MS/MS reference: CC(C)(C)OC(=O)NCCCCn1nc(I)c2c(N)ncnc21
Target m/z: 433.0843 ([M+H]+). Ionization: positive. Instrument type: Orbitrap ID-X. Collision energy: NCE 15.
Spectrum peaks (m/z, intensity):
BEGIN PEAKS
72.080, 2.9 (C4H10N+);
261.958, 3.0 (C5H5IN5+);
316.005, 15.7 (C9H11IN5+);
333.032, 46.5 (C9H14IN6+);
377.021, 100.0 (C10H14IN6O2+);
433.084, 7.1 (C14H22IN6O2+)
END PEAKS
